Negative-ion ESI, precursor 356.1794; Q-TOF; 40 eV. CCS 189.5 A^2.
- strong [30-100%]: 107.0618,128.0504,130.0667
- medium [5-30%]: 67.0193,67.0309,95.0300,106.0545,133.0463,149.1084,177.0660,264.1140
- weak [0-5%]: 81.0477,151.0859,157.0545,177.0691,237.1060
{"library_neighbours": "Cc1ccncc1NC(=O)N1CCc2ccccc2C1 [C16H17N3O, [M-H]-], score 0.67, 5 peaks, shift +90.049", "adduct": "[M-H]-", "formula": "C20H24FN3O2", "fragments": "133.0463 C9H6F-, 130.0667 C9H8N-, 128.0504 C9H6N-, 107.0618 C6H7N2-, 95.0300 C6H4F-", "smiles": "CC(C)n1nccc1C1OCCC1C(=O)NC1CC1c1ccccc1F"}
